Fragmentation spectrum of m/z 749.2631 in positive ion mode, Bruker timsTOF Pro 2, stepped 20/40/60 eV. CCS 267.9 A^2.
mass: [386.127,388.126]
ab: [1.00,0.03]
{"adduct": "[2M+Na]+", "formula": "C16H21N5O3S", "precursor_ion": "C32H42N10NaO6S2+"}
